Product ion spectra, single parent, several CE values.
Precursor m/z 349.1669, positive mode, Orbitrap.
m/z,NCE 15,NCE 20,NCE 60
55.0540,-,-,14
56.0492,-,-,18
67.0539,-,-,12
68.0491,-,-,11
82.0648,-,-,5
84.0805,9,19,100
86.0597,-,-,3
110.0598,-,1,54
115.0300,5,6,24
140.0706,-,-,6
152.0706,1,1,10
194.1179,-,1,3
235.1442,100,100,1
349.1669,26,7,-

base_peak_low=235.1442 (C13H19N2O2+); base_peak_high=84.0805 (C5H10N+)
Adduct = [M+H]+
Fragments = 235.1442 C13H19N2O2+; 152.0706 C8H10NO2+; 115.0300 C4H4FN2O+; 110.0598 C6H8NO+; 84.0805 C5H10N+; 68.0491 C4H6N+; 67.0539 C5H7+; 56.0492 C3H6N+
Formula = C17H21FN4O3
Smiles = Cc1noc(C)c1CCC(=O)N1CCC(Oc2ncc(F)cn2)CC1
